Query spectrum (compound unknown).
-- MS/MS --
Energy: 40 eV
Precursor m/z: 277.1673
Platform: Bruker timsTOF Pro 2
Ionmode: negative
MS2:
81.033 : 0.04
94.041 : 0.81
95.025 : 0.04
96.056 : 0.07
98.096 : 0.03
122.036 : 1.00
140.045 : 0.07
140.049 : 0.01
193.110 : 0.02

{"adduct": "[M-H]-", "formula": "C14H22N4O2", "smiles": "C1CC2OC(C)(C)CN(C(=O)CCc3nnc[nH]3)C2C1"}
